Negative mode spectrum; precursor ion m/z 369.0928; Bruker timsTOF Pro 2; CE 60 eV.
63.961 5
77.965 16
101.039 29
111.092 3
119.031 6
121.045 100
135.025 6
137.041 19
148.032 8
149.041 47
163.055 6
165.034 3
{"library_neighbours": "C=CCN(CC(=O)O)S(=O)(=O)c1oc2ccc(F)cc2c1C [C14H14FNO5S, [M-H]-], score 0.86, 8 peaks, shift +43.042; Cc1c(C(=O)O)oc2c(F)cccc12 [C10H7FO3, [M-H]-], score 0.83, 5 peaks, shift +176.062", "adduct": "[M-H]-", "candidate_formulas": "C16H19FN2O5S (+0.6 ppm), C13H17F3N2O7 (+3.5 ppm), C21H16F2O4 (-4.3 ppm); 142 CHNOPSFCl formulas within 10 ppm", "formula": "C16H19FN2O5S", "fragments": "149.041 C9H6FO-, 121.045 C8H6F-, 101.039 C8H5-", "smiles": "Cc1c(S(=O)(=O)NC2CCN(CC(=O)O)CC2)oc2ccc(F)cc12"}
